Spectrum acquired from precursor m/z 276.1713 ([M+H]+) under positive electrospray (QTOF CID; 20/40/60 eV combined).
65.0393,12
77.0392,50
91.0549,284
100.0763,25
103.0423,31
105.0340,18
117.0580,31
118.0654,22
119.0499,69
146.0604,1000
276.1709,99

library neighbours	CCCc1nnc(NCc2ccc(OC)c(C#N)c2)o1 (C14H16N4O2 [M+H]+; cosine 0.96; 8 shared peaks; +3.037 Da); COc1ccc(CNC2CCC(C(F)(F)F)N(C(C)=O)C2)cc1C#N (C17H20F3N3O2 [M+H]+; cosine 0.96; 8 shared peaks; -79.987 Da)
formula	C15H21N3O2
fragments	146.0604 C9H8NO+, 119.0499 C8H7O+, 117.0580 C8H7N+, 103.0423 C7H5N+, 91.0549 C7H7+, 77.0392 C6H5+
diagnostic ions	100.0763 = methylene-morpholinium, 91.0549 = benzyl/tropylium, 77.0392 = phenyl
rdbe	7
groups	methoxy; secondary amine; tertiary amine; nitrile; benzene ring; morpholine
smiles	COc1ccc(CNCC2CN(C)CCO2)cc1C#N
